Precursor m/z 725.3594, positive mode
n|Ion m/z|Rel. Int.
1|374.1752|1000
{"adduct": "[2M+Na]+", "formula": "C19H26FNO4", "instrument": "Bruker timsTOF Pro 2", "collision_energy": "60 eV", "ccs": "255.0"}
